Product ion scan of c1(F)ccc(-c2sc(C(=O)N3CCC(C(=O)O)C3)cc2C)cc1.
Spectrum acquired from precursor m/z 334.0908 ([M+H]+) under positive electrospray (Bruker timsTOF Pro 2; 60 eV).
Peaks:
strong (>30%): 147.0611
medium (5-30%): 127.0549 146.0534 219.0282 [C12H8FOS+]
weak (<5%): 145.0455 189.0174 [C11H6FS+] 191.0332 [C11H8FS+]
